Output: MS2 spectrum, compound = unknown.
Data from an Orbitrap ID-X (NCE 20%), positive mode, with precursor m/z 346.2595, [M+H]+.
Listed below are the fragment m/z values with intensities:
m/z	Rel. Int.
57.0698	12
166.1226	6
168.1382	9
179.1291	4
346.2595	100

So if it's [M+H]+, the molecule itself is 346.2595 - 1.0073 = 345.2522 Da.
The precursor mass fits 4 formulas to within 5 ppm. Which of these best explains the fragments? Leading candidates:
C19H39NS2 -0.5 ppm, 40%
C19H31N5O -1.8 ppm, 100%
C14H31F4N5 +1.9 ppm, 40%
C18H35NO5 +2.0 ppm, 68%
Flag: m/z 179.1291 has no C18H35NO5-derived formula; C19H31N5O gives C9H15N4+.
Of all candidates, C19H31N5O explains the product ions best (-1.8 ppm, RDBE 7).
Main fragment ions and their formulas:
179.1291 C9H15N4+, loss of C10H17NO
168.1382 C10H18NO+, loss of C9H14N4
166.1226 C10H16NO+, loss of C9H16N4
57.0698 C4H9+, loss of C15H23N5O; butyl cation
Rough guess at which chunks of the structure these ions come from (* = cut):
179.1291 *N(c1cc(N(C)C)ncn1)C1CC1
168.1382 *C1CCN(C(=O)C(C)(C)C)CC1
166.1226 *C1CCN(C(=O)C(C)(C)C)CC1
57.0698 *C(C)(C)C
Final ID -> C1CC(N(c2cc(N(C)C)ncn2)C2CC2)CCN1C(=O)C(C)(C)C | C19H31N5O
